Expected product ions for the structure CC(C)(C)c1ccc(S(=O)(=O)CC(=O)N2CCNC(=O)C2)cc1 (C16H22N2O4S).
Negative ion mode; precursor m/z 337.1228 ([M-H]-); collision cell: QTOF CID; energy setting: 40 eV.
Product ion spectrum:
- 197.063 <1.00>
- 197.069 <0.18>
- 211.079 <0.05>
